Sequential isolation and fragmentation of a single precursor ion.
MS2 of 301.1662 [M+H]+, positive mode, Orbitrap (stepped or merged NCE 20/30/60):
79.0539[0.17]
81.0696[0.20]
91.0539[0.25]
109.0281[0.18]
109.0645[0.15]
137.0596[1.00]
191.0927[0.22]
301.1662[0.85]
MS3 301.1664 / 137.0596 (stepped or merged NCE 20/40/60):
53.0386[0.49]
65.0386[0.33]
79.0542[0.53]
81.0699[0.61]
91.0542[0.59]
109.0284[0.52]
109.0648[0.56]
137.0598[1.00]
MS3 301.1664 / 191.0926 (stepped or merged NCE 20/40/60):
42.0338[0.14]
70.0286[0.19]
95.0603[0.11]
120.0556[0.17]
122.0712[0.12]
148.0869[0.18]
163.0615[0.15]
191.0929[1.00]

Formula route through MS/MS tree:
C16H21N4O2+, minus C8H12N4 gives C8H9O2+
C16H21N4O2+, minus C7H10O gives C9H11N4O+
1. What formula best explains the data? C16H20N4O2
2. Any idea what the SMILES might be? n1ncccc1N1CCN(C(=O)c2occc2C(C)C)CC1
